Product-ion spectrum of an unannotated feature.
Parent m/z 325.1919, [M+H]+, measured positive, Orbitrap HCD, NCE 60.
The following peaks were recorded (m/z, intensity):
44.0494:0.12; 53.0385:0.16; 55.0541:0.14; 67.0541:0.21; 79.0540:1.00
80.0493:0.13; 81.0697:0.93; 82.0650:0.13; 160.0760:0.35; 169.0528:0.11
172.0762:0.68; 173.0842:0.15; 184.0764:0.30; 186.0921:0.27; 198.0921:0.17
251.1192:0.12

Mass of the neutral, [M+H]+ basis: 325.1919 - 1.0073 = 324.1846 Da
Accurate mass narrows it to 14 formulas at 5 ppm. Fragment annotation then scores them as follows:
C17H25FN2O3 -0.9 ppm, 67%
C11H26FN6O2P +2.3 ppm, 77%
C20H24N2O2 +2.6 ppm, 100%
C10H25FN8OS -3.0 ppm, 79%
C10H22F2N8O2 +3.8 ppm, 98%
Top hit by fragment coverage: C20H24N2O2 [+2.6 ppm, RDBE 10]
Top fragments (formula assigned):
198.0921 C13H12NO+, loss of C7H13NO
186.0921 C12H12NO+, loss of C8H13NO
184.0764 C12H10NO+, loss of C8H15NO
172.0762 C11H10NO+, loss of C9H15NO
160.0760 C10H10NO+, loss of C10H15NO
81.0697 C6H9+, loss of C14H16N2O2
79.0540 C6H7+, loss of C14H18N2O2
67.0541 C5H7+, loss of C15H18N2O2
53.0385 C4H5+, loss of C16H20N2O2
Fragments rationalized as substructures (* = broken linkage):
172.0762 *C(*)c1ccnc2ccc(OC)cc12
160.0760 *c1ccnc2ccc(OC)cc12
53.0385 *CC(*)C=C
Classify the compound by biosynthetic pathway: Alkaloids > Tryptophan alkaloids
Reported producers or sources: Cinchona calisaya, Cinchona pubescens, Cinchona officinalis, among others
Answer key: 6'-Methoxycinchonan-9-ol (C20H24N2O2); SMILES C=CC1CN2CCC1CC2C(O)c1ccnc2ccc(OC)cc12
